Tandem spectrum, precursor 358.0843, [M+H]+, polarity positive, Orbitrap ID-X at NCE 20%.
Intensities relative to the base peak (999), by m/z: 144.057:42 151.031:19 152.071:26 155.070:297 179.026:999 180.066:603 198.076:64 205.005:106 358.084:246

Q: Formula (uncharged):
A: C19H16ClNO4
Q: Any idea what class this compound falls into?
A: Benzenoids > Benzene and substituted derivatives > Anilides
Q: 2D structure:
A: COc1cc(NC(=O)c2ccc(-c3ccc(Cl)cc3)o2)cc(OC)c1
